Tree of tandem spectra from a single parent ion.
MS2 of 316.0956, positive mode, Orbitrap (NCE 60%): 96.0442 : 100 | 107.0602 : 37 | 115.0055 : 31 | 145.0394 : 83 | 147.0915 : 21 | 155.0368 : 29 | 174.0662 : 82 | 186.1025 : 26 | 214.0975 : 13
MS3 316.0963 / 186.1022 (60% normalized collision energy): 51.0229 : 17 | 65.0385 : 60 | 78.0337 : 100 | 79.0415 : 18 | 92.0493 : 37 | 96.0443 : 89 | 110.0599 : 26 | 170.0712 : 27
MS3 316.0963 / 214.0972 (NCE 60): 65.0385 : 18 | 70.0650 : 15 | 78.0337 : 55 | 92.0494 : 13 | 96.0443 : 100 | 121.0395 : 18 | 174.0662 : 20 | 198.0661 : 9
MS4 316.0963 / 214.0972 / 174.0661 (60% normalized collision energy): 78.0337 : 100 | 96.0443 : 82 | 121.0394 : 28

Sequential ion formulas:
C15H15ClN5O+, minus C4H3ClN2O gives C11H12N3+
C15H15ClN5O+, minus C3H3ClN2 gives C12H12N3O+, minus C3H4 gives C9H8N3O+
Adduct: [M+H]+
Formula: C15H14ClN5O
Smiles: O=c1cc(N2CC(Cn3cc(Cl)cn3)C2)nc2ccccn12
